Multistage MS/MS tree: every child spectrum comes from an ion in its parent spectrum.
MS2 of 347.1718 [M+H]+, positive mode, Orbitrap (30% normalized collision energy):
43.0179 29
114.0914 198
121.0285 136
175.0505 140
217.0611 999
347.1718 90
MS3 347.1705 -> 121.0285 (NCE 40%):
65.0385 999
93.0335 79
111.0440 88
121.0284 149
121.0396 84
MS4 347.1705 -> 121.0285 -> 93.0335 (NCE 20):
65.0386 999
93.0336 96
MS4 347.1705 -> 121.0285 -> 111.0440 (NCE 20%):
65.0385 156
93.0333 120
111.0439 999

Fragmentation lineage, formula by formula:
C17H23N4O4+ -(C10H18N4O2)-> C7H5O2+ -(CO)-> C6H5O+
- Determine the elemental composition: C17H22N4O4
- Please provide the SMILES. O=C(NCC1CN(C)CCO1)c1ccccc1OCc1noc(C)n1
